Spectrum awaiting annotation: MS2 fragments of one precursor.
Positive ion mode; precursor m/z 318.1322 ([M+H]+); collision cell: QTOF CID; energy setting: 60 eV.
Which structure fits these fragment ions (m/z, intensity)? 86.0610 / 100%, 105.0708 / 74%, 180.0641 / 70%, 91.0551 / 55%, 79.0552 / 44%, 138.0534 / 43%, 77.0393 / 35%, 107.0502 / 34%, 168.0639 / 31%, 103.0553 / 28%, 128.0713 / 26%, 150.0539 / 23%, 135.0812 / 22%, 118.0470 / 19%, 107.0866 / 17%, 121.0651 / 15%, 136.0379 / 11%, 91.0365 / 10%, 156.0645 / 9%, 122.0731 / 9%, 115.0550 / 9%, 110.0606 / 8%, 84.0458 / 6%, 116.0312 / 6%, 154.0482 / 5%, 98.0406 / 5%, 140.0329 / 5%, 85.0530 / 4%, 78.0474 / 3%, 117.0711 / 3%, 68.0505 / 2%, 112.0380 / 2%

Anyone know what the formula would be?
C15H18F3NO3
Structure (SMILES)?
Cc1cccc(C)c1OCC(=O)N1CCC(O)(C(F)(F)F)C1
